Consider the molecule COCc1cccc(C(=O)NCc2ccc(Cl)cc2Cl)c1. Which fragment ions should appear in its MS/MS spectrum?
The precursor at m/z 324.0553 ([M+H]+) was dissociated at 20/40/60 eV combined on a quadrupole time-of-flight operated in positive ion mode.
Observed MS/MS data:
89.0391 6 C7H5+
119.0490 2 C8H7O+
122.9999 13 C7H4Cl+
132.9610 3
134.0600 2 C8H8NO+
149.0603 11 C9H9O2+
158.9765 100 C7H5Cl2+
324.0564 16 C16H16Cl2NO2+
